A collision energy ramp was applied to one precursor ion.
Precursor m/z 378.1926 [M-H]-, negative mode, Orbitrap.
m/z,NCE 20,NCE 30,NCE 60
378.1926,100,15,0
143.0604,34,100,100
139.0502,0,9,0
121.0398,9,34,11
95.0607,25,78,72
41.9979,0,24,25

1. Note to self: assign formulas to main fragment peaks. 41.9979 CNO-
2. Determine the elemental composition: C21H25N5O2
3. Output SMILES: c1cccc(-c2nccn2CC2CC(O)C(NC(=O)Cc3cc(C)[nH]n3)C2)c1
